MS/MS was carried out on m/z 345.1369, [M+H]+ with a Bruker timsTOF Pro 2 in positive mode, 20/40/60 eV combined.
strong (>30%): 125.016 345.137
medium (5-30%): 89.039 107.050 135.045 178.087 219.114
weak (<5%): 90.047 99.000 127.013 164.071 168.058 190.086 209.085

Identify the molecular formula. C19H21ClN2O2
Annotation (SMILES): O=C(O)c1ccc(CN2CCN(Cc3ccc(Cl)cc3)CC2)cc1
Which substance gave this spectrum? 4-({4-[(4-chlorophenyl)methyl]piperazin-1-yl}methyl)benzoic acid
